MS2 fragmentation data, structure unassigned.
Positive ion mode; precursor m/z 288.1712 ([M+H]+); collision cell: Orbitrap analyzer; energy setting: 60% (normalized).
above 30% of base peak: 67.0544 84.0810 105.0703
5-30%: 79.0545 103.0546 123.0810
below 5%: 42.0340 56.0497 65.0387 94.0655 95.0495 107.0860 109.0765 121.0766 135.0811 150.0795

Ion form [M+H]+; neutral M computed as 288.1712 - 1.0073 = 287.1639.
Even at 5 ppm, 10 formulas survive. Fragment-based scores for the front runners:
C9H21N9S -0.5 ppm, 92%
C16H21N3O2 +1.9 ppm, 100%
C13H22FN3O3 -2.1 ppm, 97%
C14H26NO3P -3.9 ppm, 95%
Since C16H21N3O2 explains more fragment intensity than any rival, it was chosen (+1.9 ppm, RDBE 8).
Peak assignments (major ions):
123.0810 C8H11O+, loss of C8H11N3O
105.0703 C8H9+, loss of C8H13N3O2
84.0810 C5H10N+, loss of C11H12N2O2
79.0545 C6H7+, loss of C10H15N3O2
67.0544 C5H7+, loss of C11H15N3O2
These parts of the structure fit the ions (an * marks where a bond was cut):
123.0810 *Oc1cc(C)ccc1C
105.0703 *c1cc(C)ccc1C
84.0810 *C1(N)CCCC1
67.0544 *C1(*)CCCC1
The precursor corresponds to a C16H21N3O2 species with structure Cc1ccc(C)c(OCc2nc(C3(N)CCCC3)no2)c1.
